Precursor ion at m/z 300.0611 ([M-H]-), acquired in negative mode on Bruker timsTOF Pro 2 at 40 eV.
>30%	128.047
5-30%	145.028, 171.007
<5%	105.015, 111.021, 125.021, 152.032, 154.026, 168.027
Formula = C12H10F3N3O3
Smiles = CC(NC(=O)Cc1cc(F)c(F)cc1F)c1noc(O)n1
